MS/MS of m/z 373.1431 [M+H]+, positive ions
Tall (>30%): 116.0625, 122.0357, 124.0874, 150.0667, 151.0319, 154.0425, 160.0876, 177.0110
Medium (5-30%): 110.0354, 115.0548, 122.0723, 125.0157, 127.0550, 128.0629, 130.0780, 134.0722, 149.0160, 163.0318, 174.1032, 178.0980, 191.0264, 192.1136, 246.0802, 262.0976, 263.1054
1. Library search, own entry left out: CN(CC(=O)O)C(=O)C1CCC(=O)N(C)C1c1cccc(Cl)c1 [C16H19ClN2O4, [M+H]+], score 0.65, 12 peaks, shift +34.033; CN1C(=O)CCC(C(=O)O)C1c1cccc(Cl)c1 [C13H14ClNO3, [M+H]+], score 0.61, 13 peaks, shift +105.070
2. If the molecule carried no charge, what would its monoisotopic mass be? 372.1353
3. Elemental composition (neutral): C19H21ClN4O2
4. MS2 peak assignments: 154.0425 C8H9ClN+; 150.0667 C7H8N3O+; 122.0357 C5H4N3O+
5. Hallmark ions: 125.0157 = chlorobenzyl
6. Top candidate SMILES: C(=O)(Nc1cc2n(n1)CCC2)C1CCC(=O)N(C)C1c1cccc(Cl)c1
7. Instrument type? Bruker timsTOF Pro 2
8. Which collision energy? 60 eV
9. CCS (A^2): 191.2
